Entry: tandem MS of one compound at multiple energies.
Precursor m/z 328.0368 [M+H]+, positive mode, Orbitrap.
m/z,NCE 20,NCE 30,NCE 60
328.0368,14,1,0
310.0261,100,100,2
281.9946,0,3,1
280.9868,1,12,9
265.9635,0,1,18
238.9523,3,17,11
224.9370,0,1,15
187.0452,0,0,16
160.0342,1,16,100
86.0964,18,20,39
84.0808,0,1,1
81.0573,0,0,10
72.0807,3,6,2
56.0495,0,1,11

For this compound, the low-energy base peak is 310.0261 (C14H17BrNS+) and the high-energy base peak is 160.0342 (C10H8S+).
Give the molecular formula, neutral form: C14H18BrNOS. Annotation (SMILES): CCN(CC)CC(O)c1cc2cc(Br)ccc2s1.
